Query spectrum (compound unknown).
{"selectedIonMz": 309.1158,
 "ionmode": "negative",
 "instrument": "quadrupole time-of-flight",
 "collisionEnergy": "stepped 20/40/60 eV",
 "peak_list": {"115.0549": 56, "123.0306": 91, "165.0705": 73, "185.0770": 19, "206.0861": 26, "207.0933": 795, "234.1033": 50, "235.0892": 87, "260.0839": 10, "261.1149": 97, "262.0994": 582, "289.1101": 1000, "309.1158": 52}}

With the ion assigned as [M-H]-, the free molecule has mass 309.1158 + 1.0073 = 310.1231.
10 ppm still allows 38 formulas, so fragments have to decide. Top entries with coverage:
C17H15FN4O +0.3 ppm, 100%
C9H19FN6O3S +2.4 ppm, 98%
C12H15F5N4 +4.5 ppm, 97%
C10H12F2N10 +5.3 ppm, 97%
Candidate C17H15FN4O preferred (+0.3 ppm, RDBE 12); candidates such as C9H19FN6O3S achieve the same coverage only with more heteroatom kinds.
Candidate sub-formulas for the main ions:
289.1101 C17H13N4O-, loss of hydrogen fluoride (FH)
262.0994 C16H12N3O-, loss of CH2FN
261.1149 C16H13N4-, loss of CHFO
165.0705 C13H9-, loss of C4H5FN4O
123.0306 C4H3N4O-, loss of C13H11F
Each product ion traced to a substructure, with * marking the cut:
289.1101 *c1cc(-c2ccc(C)cc2)ccc1C(=O)NCc1nnc[nH]1
165.0705 *c1ccc(-c2ccc(C)cc2)cc1*
123.0306 *C(=O)NCc1nnc[nH]1
Everything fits Cc1ccc(-c2ccc(C(=O)NCc3nnc[nH]3)c(F)c2)cc1, a C17H15FN4O molecule.
